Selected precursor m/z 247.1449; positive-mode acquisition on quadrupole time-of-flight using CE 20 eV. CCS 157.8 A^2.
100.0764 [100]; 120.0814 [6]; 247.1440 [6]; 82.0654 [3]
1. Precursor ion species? [M+H]+
2. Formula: C14H18N2O2
3. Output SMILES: CC1OCCNC1C(=O)N1CCc2ccccc21
